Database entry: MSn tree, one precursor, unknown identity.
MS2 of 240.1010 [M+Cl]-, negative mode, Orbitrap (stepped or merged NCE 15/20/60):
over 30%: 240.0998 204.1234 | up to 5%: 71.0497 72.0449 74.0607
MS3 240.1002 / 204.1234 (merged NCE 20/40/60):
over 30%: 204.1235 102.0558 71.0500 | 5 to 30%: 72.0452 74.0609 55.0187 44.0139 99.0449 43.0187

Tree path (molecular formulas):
C9H19ClNO4-, minus ClH gives C9H18NO4-
Formula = C9H19NO4
Class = Fatty amides
Smiles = CC(C)(CO)C(O)C(=O)NCCCO
